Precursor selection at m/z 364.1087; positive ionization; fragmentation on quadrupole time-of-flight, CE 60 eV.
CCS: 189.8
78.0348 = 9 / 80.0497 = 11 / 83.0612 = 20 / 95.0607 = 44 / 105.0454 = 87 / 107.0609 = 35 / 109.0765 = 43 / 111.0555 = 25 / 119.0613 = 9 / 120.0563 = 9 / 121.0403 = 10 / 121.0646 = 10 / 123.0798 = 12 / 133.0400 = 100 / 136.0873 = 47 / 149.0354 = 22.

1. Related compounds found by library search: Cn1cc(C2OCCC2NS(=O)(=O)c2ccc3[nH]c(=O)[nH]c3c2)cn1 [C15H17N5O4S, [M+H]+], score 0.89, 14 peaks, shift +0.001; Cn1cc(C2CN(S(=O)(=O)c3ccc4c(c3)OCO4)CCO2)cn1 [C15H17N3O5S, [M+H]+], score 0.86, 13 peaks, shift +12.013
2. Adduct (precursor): [M+H]+
3. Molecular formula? C15H17N5O4S
4. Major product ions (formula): 136.0873 C7H10N3+, 133.0400 C7H5N2O+, 105.0454 C6H5N2+
5. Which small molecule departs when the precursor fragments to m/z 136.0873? C8H8N2O4S
6. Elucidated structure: O=c1[nH]c2ccc(S(=O)(=O)N3CCOC(c4cnn(C)c4)C3)cc2[nH]1
